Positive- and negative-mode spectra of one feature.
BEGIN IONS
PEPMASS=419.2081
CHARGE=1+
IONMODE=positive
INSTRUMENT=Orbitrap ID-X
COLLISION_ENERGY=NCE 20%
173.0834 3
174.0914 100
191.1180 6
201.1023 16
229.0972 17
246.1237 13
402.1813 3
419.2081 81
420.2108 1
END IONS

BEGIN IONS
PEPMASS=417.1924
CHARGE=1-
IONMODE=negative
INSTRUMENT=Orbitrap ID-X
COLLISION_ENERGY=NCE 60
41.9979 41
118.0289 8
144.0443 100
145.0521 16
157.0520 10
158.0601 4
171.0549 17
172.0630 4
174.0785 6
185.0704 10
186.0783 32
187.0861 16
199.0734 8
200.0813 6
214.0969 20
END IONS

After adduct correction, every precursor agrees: 418.2008 from 419.2081 as [M+H]+; 418.1997 from 417.1924 as [M-H]-.
What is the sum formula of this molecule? C24H26N4O3. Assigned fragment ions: from the [M-H]- precursor, 214.0969 C12H12N3O-; 187.0861 C11H11N2O-; 186.0783 C11H10N2O-; 171.0549 C10H7N2O-; 41.9979 CNO-. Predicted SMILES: COc1ccc(-c2n[nH]c(C)c2CC(=O)NCCc2c[nH]c3ccc(OC)cc23)cc1.
